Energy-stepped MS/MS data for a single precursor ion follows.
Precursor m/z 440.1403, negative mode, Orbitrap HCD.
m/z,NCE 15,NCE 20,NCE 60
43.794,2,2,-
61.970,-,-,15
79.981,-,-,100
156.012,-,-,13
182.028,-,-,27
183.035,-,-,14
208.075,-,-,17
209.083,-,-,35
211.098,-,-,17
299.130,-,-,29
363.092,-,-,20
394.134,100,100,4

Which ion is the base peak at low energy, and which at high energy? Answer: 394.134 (C20H20N5O2S-) and 79.981 (H2NO2S-), respectively.
- What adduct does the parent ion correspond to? [M+HCOO]-
- Assign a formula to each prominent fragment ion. 394.134 C20H20N5O2S-, 363.092 C19H15N4O2S-, 299.130 C19H15N4-, 211.098 C12H11N4-, 209.083 C12H9N4-, 182.028 C8H8NO2S-, 156.012 C6H6NO2S-, 79.981 H2NO2S-
- Write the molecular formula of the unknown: C20H21N5O2S
- Can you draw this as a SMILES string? CC(Nc1nc(-c2cccnc2)nc2c1CCC2)c1cccc(S(N)(=O)=O)c1
